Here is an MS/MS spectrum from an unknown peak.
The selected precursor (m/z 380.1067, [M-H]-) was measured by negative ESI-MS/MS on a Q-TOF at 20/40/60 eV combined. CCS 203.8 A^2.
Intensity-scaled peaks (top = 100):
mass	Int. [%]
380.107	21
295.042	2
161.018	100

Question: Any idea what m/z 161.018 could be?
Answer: C8H5N2S-
Question: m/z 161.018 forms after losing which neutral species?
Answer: C12H13NO3
Question: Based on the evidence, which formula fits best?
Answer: C20H19N3O3S
Question: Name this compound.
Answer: N-{4-[(oxolan-2-yl)methoxy]phenyl}-2-(pyridin-4-yl)-1,3-thiazole-5-carboxamide
Question: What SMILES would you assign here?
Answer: O=C(Nc1ccc(OCC2CCCO2)cc1)c1cnc(-c2ccncc2)s1
